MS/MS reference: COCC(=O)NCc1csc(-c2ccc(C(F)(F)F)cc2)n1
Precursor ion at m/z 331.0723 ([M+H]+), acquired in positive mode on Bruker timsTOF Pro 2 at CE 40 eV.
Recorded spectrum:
70.997 ... 15, 172.038 ... 8, 242.025 ... 100 <C11H7F3NS+>
